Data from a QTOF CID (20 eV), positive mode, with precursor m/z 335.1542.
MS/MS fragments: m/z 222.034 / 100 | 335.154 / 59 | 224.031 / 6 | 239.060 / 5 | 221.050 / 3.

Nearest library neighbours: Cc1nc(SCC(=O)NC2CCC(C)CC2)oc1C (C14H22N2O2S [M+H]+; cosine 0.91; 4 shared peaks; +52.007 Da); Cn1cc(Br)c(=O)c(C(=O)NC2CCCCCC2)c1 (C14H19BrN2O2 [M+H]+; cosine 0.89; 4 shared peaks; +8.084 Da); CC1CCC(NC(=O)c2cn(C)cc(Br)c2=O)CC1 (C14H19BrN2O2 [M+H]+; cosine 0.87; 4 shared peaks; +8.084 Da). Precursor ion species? [M+H]+. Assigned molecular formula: C16H22N4O2S. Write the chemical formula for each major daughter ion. 239.060 C9H11N4O2S+, 222.034 C9H8N3O2S+. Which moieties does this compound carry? amide; thioether; furan. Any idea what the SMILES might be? Cn1c(SCC(=O)NC2CCCCCC2)nnc1-c1ccco1. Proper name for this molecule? N-cycloheptyl-2-{[5-(furan-2-yl)-4-methyl-4H-1,2,4-triazol-3-yl]sulfanyl}acetamide.
